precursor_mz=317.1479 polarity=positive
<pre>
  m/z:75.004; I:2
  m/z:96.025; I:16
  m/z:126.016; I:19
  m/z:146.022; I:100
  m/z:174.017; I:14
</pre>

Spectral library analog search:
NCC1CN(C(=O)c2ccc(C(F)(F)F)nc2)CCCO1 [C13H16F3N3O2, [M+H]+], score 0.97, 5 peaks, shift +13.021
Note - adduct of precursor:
[M+H]+
Which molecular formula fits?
C15H19F3N2O2
Annotate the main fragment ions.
174.017 C7H3F3NO+; 146.022 C6H3F3N+
Any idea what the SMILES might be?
COCC1(C)CCN(C(=O)c2ccc(C(F)(F)F)nc2)CC1
Instrument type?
Bruker timsTOF Pro 2
CE:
60 eV
Collision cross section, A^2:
174.2
